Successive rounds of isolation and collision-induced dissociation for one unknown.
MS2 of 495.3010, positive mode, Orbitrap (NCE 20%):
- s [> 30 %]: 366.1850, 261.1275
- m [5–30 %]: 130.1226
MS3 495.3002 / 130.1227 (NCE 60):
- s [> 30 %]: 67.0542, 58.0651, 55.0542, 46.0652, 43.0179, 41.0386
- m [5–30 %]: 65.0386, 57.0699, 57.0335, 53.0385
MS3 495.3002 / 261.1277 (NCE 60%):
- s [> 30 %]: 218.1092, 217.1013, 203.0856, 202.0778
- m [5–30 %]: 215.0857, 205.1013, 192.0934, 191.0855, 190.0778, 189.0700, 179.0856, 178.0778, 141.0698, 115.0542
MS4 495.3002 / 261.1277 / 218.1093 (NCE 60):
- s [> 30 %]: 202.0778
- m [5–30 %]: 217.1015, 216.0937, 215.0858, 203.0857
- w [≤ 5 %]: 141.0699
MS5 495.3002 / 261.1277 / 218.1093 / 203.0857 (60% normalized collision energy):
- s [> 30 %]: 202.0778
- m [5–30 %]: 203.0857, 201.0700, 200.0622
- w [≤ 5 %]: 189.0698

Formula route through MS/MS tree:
C33H39N2O2+, minus C26H23NO gives C7H16NO+
C33H39N2O2+, minus C14H22N2O gives C19H17O+, minus C2H3O gives C17H14+, minus CH3 gives C16H11+
1. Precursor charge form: [M]+
2. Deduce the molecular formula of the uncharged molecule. C33H39N2O2+
3. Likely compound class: Benzene and substituted derivatives / Anilides
4. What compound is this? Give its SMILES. Cc1ccc(-c2ccc3c(c2)C=C(C(=O)Nc2ccc(C[N+](C)(C)C4CCOCC4)cc2)CCC3)cc1
